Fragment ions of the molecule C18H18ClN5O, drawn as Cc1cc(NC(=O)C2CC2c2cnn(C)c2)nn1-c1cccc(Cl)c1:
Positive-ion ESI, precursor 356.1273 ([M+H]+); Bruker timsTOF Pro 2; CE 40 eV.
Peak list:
<mz>94.066 121.076 149.071 152.026 206.049 208.064 246.080 338.117</mz>
<i>21 63 28 28 17 100 76 14</i>
<ann>"C6H8N+" "C7H9N2+" "C8H9N2O+" "" "C10H9ClN3+" "C10H11ClN3+" "C13H13ClN3+" "C18H17ClN5+"</ann>
Collision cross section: 196.8
